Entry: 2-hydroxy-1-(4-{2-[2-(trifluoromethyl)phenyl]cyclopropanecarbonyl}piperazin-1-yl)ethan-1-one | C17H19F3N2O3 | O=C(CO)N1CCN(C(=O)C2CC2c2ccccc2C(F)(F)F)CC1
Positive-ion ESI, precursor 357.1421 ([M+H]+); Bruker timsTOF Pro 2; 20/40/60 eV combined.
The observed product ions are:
# intense (30-100%)
357.1415 [C17H20F3N2O3+] / 213.0526 [C11H8F3O+] / 193.0466 / 145.0975 [C6H13N2O2+] / 144.0574 [C10H8O+]
# moderate (5-30%)
317.1296 [C17H18FN2O3+] / 289.1350 [C16H18FN2O2+] / 195.0421 [C11H6F3+] / 173.0405 / 165.0517 / 164.0439 / 145.0457 / 143.0497 [C10H7O+] / 116.0619 [C9H8+] / 115.0547 [C9H7+] / 87.0917 [C4H11N2+]
CCS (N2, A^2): 176.5
